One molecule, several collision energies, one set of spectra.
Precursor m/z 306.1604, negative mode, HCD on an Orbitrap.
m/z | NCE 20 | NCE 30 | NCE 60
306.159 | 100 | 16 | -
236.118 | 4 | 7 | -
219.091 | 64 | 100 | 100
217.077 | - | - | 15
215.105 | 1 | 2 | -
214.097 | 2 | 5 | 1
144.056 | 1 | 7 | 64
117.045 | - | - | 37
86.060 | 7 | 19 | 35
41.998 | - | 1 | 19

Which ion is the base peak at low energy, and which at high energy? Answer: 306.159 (C19H20N3O-) and 219.091 (C15H11N2-), respectively.
Q: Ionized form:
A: [M-H]-
Q: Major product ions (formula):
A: 219.091 C15H11N2-, 217.077 C15H9N2-, 144.056 C8H6N3-, 117.045 C7H5N2-, 86.060 C4H8NO-, 41.998 CNO-
Q: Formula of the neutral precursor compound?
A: C19H21N3O
Q: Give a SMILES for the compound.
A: CC(C)C(=O)NC(Cc1ccccc1)c1nc2ccccc2[nH]1
